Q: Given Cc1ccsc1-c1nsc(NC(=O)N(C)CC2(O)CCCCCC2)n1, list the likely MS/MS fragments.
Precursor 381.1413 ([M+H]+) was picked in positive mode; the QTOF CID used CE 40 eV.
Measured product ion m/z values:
strong (>30%): 223.9952 [C8H6N3OS2+]
medium (5-30%): 109.1016 [C8H13+] 124.0221 140.1443 [C9H18N+] 198.0164 [C7H8N3S2+]
weak (<5%): 107.0862 [C8H11+] 155.9943 165.0129
